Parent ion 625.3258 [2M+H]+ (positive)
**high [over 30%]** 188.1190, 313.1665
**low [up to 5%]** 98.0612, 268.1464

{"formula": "C17H20N4O2", "fragments": "313.1665 C17H21N4O2+, 268.1464 C16H18N3O+, 188.1190 C11H14N3+, 98.0612 C5H8NO+", "smiles": "c1(C)ccc(-n2nc(NC(=O)C3CCCC(=O)N3)cc2C)cc1", "instrument": "Bruker timsTOF Pro 2", "collision_energy": "stepped 20/40/60 eV", "ccs": "291.6"}
